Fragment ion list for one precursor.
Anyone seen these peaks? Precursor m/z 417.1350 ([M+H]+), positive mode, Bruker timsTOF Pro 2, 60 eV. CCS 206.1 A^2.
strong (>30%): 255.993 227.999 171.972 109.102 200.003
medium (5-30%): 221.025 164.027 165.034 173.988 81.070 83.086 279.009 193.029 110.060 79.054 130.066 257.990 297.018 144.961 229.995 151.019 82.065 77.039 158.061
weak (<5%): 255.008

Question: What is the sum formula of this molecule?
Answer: C19H26Cl2N2O4
Question: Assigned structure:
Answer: N(C(=O)C1CCN(c2ccc(Cl)c(Cl)c2)C1=O)C(CO)CC(O)C(C)(C)C
